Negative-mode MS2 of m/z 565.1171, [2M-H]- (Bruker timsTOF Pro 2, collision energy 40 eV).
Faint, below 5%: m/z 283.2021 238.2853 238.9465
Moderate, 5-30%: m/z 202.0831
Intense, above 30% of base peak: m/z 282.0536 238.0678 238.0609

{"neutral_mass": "283.0611", "formula": "C13H14ClNO4", "fragments": "282.0536 C13H13ClNO4-", "smiles": "CC1CCC(C(=O)Nc2ccc(Cl)c(C(=O)O)c2)O1"}
